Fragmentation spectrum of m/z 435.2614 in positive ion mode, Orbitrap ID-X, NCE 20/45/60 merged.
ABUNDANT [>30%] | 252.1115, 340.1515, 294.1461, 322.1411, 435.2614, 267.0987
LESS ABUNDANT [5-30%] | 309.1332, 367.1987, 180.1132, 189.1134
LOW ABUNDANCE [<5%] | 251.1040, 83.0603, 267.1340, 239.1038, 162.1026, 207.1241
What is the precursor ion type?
[M+H]+
What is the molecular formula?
C23H30N8O
Assigned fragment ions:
367.1987 C18H23N8O+; 322.1411 C16H16N7O+; 309.1332 C15H15N7O+; 294.1461 C15H16N7+; 189.1134 C10H13N4+
What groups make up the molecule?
amide; secondary amine; pyridine; piperazine; pyrimidine
SMILES:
CN(C)C(=O)c1cc2cnc(Nc3ccc(N4CCNCC4)cn3)nc2n1C1CCCC1
Chemical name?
Ribociclib
